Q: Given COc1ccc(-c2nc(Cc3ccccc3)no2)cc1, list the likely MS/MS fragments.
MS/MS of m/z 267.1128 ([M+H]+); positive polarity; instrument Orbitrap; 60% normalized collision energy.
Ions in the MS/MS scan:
strong (>30%): 135.0436 95.0487 [C6H7O+] 91.0538 [C7H7+]
medium (5-30%): 135.0551 [C7H7N2O+] 125.0593 105.0443 92.0253 [C6H4O+] 79.0538 [C6H7+] 77.0382 [C6H5+] 65.0383 [C5H5+]
weak (<5%): 107.0487 [C7H7O+] 53.0384
